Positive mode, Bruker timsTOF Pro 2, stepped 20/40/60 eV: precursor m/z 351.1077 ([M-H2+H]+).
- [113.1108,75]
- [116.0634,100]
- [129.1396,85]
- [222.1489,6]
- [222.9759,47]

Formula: C17H25BrN2O
Groups: amide, primary amine, benzene ring, piperidine, aryl bromide
Smiles: CC(CC(=O)N1CCCC(C(C)N)C1)c1ccccc1Br
